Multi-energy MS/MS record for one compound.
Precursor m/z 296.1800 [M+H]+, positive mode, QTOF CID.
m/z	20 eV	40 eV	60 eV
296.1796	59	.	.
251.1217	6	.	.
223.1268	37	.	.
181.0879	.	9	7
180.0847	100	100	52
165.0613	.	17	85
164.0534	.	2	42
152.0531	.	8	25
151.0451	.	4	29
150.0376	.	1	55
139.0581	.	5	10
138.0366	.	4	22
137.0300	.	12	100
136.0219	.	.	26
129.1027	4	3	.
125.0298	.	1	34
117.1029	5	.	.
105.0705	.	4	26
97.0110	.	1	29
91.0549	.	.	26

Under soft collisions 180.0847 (C10H14NS+) leads; under hard collisions 137.0300 (C7H7NS+) leads.
1. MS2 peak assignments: 223.1268 C12H19N2S+, 180.0847 C10H14NS+, 165.0613 C9H11NS+, 164.0534 C9H10NS+, 152.0531 C8H10NS+, 151.0451 C8H9NS+, 150.0376 C8H8NS+, 137.0300 C7H7NS+
2. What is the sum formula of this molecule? C15H25N3OS
3. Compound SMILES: c1(CN(C)CC(=O)N(C)C)nc2c(s1)CC(C)(C)CC2
